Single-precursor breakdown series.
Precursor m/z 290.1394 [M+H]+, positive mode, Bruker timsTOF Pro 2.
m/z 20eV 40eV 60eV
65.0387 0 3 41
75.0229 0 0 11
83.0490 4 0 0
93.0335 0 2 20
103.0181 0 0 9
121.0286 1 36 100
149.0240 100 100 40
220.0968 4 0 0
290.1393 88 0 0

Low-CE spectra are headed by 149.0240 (C8H5O3+); high-CE spectra are headed by 121.0286 (C7H5O2+).
Note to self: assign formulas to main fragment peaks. 149.0240 C8H5O3+, 121.0286 C7H5O2+, 93.0335 C6H5O+, 75.0229 C6H3+, 65.0387 C5H5+. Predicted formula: C16H19NO4. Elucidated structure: O=C(O)c1cccc(C(=O)N(CC2CCOC2)C2CC2)c1.
